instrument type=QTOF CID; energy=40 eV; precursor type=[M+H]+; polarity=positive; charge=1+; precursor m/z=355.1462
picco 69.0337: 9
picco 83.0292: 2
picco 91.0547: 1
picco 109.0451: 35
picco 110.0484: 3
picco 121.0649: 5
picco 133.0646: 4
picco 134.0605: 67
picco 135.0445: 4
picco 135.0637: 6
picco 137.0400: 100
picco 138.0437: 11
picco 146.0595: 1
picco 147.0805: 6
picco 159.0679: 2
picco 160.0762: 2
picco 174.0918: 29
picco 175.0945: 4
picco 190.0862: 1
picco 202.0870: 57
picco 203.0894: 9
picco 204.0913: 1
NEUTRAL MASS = 354.1380
FORMULA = C20H19FN2O3
RDBE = 12
GROUPS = amide; methoxy; benzene ring; aryl fluoride
SMILES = COc1ccc(-c2nc(CCNC(=O)c3cccc(F)c3C)co2)cc1
